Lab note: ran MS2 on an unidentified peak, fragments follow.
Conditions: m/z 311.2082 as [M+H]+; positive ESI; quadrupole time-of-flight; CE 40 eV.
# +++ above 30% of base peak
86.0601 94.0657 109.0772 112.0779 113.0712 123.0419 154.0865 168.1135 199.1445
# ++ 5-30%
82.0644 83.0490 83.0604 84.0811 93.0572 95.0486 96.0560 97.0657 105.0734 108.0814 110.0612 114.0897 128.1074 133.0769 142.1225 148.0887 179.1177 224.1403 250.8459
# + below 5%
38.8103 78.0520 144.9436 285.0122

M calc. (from [M+H]+): 311.2082 - 1.0073 = 310.2009 Da
Tolerance 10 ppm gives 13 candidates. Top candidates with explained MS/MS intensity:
C15H26N4O3 +1.4 ppm, 84%
C9H27N8O2P +4.7 ppm, 65%
C13H23FN8 -6.6 ppm, 78%
For C15H26N4O3, m/z 154.0865 corresponds to C8H12NO2+; C13H23FN8 offers no such fragment.
The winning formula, C15H26N4O3, shows a +1.4 ppm deviation and RDBE 5.
Interpretation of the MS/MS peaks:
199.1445 C10H19N2O2+, loss of C5H8N2O
168.1135 C8H14N3O+, loss of C7H13NO2
154.0865 C8H12NO2+, loss of C7H15N3O
113.0712 C5H9N2O+, loss of C10H18N2O2
112.0779 C6H10NO+, loss of C9H17N3O2
109.0772 C6H9N2+, loss of C9H18N2O3
97.0657 C6H9O+, loss of C9H18N4O2
94.0657 C6H8N+, loss of C9H19N3O3
86.0601 C4H8NO+, loss of C11H19N3O2
Here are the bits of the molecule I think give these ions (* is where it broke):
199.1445 *C(NC(=O)CN(C)C)C1CCOCC1
154.0865 *CC(=O)NC(*)C1CCOCC1
113.0712 *c1nc(C(C)C)no1
112.0779 *NC(*)C1CCOCC1
Structure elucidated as CC(C)c1noc(C(NC(=O)CN(C)C)C2CCOCC2)n1; its formula is C15H26N4O3.
